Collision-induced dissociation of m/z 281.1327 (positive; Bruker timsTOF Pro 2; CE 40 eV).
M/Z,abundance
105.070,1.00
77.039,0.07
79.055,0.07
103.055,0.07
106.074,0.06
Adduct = [M+H]+
Formula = C14H20N2O2S
Groups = amide; imide; urea; thioether; benzene ring
Smiles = CCNC(=O)NC(=O)C(C)SCc1ccccc1C
Name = 3-ethyl-1-(2-{[(2-methylphenyl)methyl]sulfanyl}propanoyl)urea
